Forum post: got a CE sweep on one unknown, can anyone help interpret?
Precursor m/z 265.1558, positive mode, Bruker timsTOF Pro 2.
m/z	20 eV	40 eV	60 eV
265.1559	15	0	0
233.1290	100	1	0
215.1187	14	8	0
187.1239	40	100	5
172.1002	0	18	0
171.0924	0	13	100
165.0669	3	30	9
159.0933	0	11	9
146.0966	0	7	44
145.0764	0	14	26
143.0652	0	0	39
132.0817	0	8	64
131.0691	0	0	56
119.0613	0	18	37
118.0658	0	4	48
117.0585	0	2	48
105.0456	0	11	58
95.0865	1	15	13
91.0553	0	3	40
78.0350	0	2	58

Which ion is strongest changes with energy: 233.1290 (C13H17N2O2+) at the low end, 171.0924 (C11H11N2+) at the high end.
What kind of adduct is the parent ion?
[M+H]+
Propose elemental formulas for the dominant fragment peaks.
233.1290 C13H17N2O2+, 215.1187 C13H15N2O+, 187.1239 C12H15N2+, 172.1002 C11H12N2+, 171.0924 C11H11N2+, 165.0669 C8H9N2O2+, 159.0933 C10H11N2+, 146.0966 C10H12N+
Molecular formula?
C14H20N2O3
Output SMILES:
COC1(C)CCCN(c2cccc(C(=O)O)n2)CC1
Name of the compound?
6-(4-methoxy-4-methylazepan-1-yl)pyridine-2-carboxylic acid
